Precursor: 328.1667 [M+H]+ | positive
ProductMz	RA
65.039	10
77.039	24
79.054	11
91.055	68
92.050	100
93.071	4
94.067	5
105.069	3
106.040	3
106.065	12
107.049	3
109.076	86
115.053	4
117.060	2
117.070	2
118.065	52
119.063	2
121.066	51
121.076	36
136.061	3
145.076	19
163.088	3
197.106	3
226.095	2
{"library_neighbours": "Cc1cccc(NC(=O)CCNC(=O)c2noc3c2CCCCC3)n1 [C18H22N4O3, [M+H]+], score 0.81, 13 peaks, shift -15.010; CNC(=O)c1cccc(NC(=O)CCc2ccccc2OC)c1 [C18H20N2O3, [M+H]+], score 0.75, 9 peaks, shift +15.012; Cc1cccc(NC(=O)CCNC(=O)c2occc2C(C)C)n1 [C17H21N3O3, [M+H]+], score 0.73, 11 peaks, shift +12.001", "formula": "C18H21N3O3", "fragments": "145.076 C9H9N2+; 121.076 C7H9N2+; 121.066 C8H9O+; 118.065 C8H8N+; 109.076 C6H9N2+; 92.050 C6H6N+; 91.055 C7H7+; 77.039 C6H5+", "groups": "amide, methoxy, benzene ring, pyridine", "smiles": "COC(C(=O)NCCC(=O)Nc1cccc(C)n1)c1ccccc1", "instrument": "Bruker timsTOF Pro 2", "collision_energy": "60 eV", "ccs": "174.6"}
